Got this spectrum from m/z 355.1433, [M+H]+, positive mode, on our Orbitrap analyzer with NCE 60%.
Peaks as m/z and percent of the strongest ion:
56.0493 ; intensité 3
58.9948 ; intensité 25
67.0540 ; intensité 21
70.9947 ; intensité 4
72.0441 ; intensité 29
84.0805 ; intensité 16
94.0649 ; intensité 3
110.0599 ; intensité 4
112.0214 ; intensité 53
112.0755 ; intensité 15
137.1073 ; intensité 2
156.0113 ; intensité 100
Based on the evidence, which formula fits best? C15H22N4O4S. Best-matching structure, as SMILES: CC(NC(=O)C1CCN(C(=O)N(C)C)CC1)c1ncc(C(=O)O)s1.
